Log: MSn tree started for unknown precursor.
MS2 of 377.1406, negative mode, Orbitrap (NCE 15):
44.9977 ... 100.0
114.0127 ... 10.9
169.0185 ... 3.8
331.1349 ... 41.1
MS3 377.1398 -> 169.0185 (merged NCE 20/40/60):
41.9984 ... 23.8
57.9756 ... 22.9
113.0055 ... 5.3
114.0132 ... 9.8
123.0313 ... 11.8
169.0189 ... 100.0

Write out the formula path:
C16H21N6O3S- -(C11H16N2O2)-> C5H5N4OS-
Question: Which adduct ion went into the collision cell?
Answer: [M+HCOO]-
Question: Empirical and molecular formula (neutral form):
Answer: C15H20N6OS
Question: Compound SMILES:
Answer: Cc1nnc(SCC(=O)N2CCN(c3ccccc3)CC2)n1N
